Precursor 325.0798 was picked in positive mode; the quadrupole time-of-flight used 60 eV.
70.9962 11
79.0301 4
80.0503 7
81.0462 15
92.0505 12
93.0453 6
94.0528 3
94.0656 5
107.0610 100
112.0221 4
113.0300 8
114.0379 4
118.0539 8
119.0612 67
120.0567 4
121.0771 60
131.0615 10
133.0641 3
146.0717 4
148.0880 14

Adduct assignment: [M+H]+. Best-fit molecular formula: C13H16N4O2S2. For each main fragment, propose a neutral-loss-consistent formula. 121.0771 C7H9N2+, 119.0612 C7H7N2+, 107.0610 C6H7N2+. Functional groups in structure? sulfonamide, pyrrolidine, thiazole, pyrimidine. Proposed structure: Cc1nc(C)c(S(=O)(=O)N2CCC(c3ncccn3)C2)s1. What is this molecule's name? 2-{1-[(2,4-dimethyl-1,3-thiazol-5-yl)sulfonyl]pyrrolidin-3-yl}pyrimidine.
